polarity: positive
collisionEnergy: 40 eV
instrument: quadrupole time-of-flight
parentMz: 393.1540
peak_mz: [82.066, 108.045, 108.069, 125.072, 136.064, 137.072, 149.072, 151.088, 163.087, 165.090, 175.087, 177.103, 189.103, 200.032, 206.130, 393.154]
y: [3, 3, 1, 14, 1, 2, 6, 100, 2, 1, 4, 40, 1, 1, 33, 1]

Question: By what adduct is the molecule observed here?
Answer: [M+H]+
Question: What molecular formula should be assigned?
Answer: C19H19F3N4O2
Question: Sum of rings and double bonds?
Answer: 11
Question: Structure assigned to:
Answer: 2-{[4-(4-methoxypyridin-2-yl)piperazin-1-yl]methyl}-5-(trifluoromethyl)-1,3-benzoxazole
Question: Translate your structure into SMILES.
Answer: COc1ccnc(N2CCN(Cc3nc4cc(C(F)(F)F)ccc4o3)CC2)c1
